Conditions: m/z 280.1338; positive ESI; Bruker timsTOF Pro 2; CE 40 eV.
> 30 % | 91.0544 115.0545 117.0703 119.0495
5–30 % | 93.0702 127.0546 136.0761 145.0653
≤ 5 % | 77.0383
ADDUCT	[M+H]+
CANDIDATE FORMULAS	C15H18FNO3 (-2.0 ppm), C18H17NO2 (+2.1 ppm), C10H18F5NO2 (+2.7 ppm); 19 CHNOPSFCl formulas within 10 ppm
FORMULA	C18H17NO2
PRECURSOR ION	C18H18NO2+
DIAGNOSTIC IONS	77.0383 = phenyl
SMILES	Cc1ccccc1C(=O)NCCc1cc2ccccc2o1
